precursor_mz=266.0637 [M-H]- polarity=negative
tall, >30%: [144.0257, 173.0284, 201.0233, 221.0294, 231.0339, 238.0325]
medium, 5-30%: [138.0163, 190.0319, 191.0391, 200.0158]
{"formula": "C13H11F2NO3", "groups": "ester, methoxy, benzene ring, aryl fluoride", "smiles": "COC(=O)c1c[nH]c(-c2ccc(F)cc2F)c1OC", "name": "Methyl 5-(2,4-difluorophenyl)-4-methoxy-1H-pyrrole-3-carboxylate", "instrument": "Orbitrap ID-X", "collision_energy": "NCE 60"}
